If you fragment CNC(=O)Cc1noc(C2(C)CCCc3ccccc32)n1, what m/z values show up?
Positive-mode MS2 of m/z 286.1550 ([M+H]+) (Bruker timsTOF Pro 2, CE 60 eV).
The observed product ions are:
> 30 %: m/z 91.056 [C7H7+] 105.071 [C8H9+] 115.055 [C9H7+] 116.062 [C9H8+] 117.071 [C9H9+] 129.071 [C10H9+] 130.079 [C10H10+] 145.102 [C11H13+]
CCS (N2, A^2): 166.5
